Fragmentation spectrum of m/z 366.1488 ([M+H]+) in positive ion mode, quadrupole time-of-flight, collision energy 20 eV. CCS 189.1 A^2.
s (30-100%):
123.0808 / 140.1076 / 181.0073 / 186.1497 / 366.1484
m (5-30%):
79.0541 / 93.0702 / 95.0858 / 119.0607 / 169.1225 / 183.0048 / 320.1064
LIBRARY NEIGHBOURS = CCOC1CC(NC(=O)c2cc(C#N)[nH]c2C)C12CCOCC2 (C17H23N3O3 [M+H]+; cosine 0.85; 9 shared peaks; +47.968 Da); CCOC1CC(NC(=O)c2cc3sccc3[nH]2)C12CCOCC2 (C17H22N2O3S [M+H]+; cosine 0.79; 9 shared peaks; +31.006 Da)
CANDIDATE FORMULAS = C17H23N3O4S (+1.6 ppm), C20H19F4NO (+3.4 ppm), C16H22F3NO5 (-9.5 ppm); 82 CHNOPSFCl formulas within 10 ppm
FORMULA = C17H23N3O4S
RDBE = 8
SMILES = C1CC2(CCO1)C(NS(=O)(=O)c1c[nH]c3ncccc13)CC2OCC
